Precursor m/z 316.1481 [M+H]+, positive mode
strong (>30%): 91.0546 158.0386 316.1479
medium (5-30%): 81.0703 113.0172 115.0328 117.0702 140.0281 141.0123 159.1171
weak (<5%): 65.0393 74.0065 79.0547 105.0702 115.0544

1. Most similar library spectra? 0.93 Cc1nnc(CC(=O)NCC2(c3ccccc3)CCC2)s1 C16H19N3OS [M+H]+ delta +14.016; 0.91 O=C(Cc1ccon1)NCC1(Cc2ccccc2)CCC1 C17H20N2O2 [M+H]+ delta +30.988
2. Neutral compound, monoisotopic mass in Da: 315.1405
3. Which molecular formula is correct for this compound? C17H21N3OS
4. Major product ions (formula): 158.0386 C5H8N3OS+, 141.0123 C5H5N2OS+, 140.0281 C5H6N3S+, 113.0172 C4H5N2S+, 91.0546 C7H7+
5. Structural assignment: Cc1nnc(CC(=O)NCC2(c3ccccc3)CCCC2)s1
6. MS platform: Bruker timsTOF Pro 2
7. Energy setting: 20/40/60 eV combined
8. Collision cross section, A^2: 177.9
